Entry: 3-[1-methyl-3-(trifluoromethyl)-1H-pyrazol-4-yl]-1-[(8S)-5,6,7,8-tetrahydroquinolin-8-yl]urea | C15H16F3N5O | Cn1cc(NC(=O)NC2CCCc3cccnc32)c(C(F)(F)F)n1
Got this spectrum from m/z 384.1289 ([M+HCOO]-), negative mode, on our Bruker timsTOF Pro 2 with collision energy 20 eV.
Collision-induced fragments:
dominant (> 30 %) at m/z 164.045 338.123.
intermediate (5–30 %) at m/z 173.072.
